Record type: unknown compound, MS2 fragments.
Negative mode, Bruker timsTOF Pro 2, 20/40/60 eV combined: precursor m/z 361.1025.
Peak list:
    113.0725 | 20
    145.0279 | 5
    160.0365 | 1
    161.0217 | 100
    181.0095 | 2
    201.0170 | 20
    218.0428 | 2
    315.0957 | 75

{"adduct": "[M+HCOO]-", "precursor_ion": "C15H16F3N2O5-", "fragments": "315.0957 C14H14F3N2O3-; 201.0170 C9H4F3O2-; 161.0217 C7H4F3O-; 145.0279 C7H4F3-; 113.0725 C5H9N2O-", "neutral_losses": "CH2O2 (formic acid from the adduct) to 315.0957", "formula": "C14H15F3N2O3", "rdbe": "7", "smiles": "NC(=O)C1CCN(C(=O)COc2cccc(C(F)(F)F)c2)C1"}
